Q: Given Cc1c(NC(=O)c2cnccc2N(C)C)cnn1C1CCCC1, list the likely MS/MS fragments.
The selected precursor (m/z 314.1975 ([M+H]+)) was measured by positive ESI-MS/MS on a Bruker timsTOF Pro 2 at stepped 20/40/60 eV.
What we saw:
STRONG [> 30 %]: 246.135 [C12H16N5O+], 314.198 [C17H24N5O+]
MEDIUM [5–30 %]: 107.061 [C6H7N2+], 110.072 [C5H8N3+], 121.076 [C7H9N2+], 123.092 [C7H11N2+], 137.071 [C7H9N2O+], 139.087, 149.071 [C8H9N2O+]
WEAK [≤ 5 %]: 79.042 [C5H5N+], 80.049 [C5H6N+], 119.061 [C7H7N2+], 124.051 [C5H6N3O+]
Ion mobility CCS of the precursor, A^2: 177.9
